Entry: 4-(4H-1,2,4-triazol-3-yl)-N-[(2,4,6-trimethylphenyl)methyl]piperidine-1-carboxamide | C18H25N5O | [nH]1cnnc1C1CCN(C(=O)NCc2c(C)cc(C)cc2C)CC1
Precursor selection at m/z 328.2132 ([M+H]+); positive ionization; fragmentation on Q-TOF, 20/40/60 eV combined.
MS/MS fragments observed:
133.102 100 C10H13+
179.094 10 C8H11N4O+
105.071 9 C8H9+
136.088 4 C7H10N3+
91.055 4 C7H7+
153.115 2 C7H13N4+
131.087 2 C10H11+
Ion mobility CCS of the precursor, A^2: 177.8
